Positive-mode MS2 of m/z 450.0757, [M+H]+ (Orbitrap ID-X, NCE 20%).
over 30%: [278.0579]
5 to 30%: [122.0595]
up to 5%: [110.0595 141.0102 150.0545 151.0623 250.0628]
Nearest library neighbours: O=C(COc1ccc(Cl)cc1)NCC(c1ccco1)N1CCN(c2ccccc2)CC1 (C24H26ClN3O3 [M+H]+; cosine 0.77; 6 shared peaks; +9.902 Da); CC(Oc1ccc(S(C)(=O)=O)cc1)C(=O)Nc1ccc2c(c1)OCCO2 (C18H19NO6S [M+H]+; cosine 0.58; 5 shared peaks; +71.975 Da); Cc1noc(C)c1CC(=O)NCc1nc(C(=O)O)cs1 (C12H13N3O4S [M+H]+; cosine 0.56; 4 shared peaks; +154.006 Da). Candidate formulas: C16H14ClFN9O2P (+0.8 ppm), C15H9F6N7O3 (+2.9 ppm), C13H16ClN7O9 (-3.1 ppm), C21H20ClNO6S (-3.5 ppm), C12H22ClFN5O6PS (-3.7 ppm); 167 CHNOPSFCl formulas within 5 ppm. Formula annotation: C21H20ClNO6S. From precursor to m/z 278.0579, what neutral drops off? C7H8O3S. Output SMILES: c1cc(S(=O)(=O)C(CNC(=O)COc2ccc(Cl)cc2)c2ccco2)ccc1OC.
